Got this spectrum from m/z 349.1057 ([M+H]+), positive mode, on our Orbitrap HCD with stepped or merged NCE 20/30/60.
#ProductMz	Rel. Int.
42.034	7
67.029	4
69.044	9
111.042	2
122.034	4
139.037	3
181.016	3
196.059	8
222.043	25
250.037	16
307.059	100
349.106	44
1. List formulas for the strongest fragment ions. 307.059 C13H12ClN4O3+, 196.059 C7H8N4O3+
2. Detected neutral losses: C3H6 (propene) to 307.059
3. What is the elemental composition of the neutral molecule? C16H17ClN4O3
4. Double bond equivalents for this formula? 10
5. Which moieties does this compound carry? benzene ring; imidazole; pyrimidine; aryl chloride
6. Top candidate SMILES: Cn1c(=O)c2c(nc(Oc3ccccc3Cl)n2C(C)C)n(C)c1=O
